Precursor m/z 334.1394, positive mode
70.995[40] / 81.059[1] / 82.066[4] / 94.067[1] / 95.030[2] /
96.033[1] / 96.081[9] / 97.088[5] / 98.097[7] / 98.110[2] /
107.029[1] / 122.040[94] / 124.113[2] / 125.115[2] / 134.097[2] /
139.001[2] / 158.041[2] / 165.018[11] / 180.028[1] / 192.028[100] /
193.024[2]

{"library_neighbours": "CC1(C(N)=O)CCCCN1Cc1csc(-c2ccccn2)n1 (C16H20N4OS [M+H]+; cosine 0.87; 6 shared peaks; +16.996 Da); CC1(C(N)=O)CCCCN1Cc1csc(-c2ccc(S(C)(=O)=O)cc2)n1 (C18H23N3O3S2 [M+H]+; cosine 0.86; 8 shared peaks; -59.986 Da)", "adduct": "[M+H]+", "neutral_mass": "333.1311", "formula": "C17H20FN3OS", "fragments": "192.028 C10H7FNS+; 98.097 C6H12N+; 97.088 C6H11N+; 96.081 C6H10N+; 82.066 C5H8N+", "groups": "amide, tertiary amine, benzene ring, piperidine, thiazole, aryl fluoride", "smiles": "CC1(C(N)=O)CCCCN1Cc1csc(-c2ccc(F)cc2)n1", "name": "1-{[2-(4-fluorophenyl)-1,3-thiazol-4-yl]methyl}-2-methylpiperidine-2-carboxamide", "instrument": "Bruker timsTOF Pro 2", "collision_energy": "60 eV", "ccs": "177.5"}
